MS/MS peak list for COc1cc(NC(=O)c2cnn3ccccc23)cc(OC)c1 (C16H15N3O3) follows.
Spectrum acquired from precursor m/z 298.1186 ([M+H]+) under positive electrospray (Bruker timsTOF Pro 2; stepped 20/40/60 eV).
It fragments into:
strong (>30%): 119.061 [C7H7N2+] 145.041 [C8H5N2O+]
medium (5-30%): 90.034 [C6H4N+] 117.045 [C7H5N2+] 298.119 [C16H16N3O3+]
weak (<5%): 92.050 [C6H6N+]
Collision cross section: 171.1
